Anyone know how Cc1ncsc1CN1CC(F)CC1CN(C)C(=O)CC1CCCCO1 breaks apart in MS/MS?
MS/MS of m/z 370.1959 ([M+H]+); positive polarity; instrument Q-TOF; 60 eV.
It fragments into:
mass=112.022, height=100 | mass=85.011, height=23 | mass=102.072, height=10 | mass=85.066, height=5
